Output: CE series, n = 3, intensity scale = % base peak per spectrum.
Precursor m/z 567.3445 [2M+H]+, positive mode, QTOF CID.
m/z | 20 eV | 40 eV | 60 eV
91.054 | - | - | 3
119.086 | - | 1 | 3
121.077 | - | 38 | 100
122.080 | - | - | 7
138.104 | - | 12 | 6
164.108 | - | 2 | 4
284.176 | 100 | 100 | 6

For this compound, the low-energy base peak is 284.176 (C17H22N3O+) and the high-energy base peak is 121.077 (C7H9N2+).
- Which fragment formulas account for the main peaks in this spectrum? 284.176 C17H22N3O+, 138.104 C7H12N3+, 121.077 C7H9N2+
- Best-fit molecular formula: C17H21N3O
- Any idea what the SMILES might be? CCC(C(=O)NC1CCc2cn[nH]c2C1)c1ccccc1
